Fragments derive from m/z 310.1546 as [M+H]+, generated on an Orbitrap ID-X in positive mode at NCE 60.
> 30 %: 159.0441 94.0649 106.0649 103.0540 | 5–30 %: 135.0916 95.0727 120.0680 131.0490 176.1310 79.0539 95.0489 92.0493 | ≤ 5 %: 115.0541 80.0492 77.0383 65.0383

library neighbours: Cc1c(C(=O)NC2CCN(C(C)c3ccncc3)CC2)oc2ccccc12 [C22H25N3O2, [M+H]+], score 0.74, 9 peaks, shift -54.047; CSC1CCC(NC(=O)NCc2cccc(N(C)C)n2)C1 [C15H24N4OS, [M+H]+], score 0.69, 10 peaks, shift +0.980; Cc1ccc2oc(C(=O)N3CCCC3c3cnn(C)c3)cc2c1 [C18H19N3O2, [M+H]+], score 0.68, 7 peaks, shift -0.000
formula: C18H19N3O2
fragments: 159.0441 C10H7O2+, 135.0916 C8H11N2+, 106.0649 C7H8N+, 103.0540 C8H7+, 94.0649 C6H8N+
rdbe: 11
smiles: Cc1c(C(=O)NCc2cccc(N(C)C)n2)oc2ccccc12
